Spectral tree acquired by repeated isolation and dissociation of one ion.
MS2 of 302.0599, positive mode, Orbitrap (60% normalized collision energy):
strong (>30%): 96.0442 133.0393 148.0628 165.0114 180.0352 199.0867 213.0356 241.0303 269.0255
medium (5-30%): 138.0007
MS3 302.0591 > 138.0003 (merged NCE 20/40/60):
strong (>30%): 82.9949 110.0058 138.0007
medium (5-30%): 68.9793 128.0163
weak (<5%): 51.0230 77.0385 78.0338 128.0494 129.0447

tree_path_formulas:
C14H12N3O3S+ -(C8H8N2O2)-> C6H4NOS+
1. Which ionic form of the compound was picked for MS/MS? [M+H]+
2. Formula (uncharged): C14H11N3O3S
3. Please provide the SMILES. COc1ccc2nc(Sc3ncccc3C(=O)O)[nH]c2c1
